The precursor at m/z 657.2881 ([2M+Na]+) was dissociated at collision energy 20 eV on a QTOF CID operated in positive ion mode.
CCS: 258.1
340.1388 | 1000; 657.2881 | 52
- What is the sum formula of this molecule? C15H19N5O3
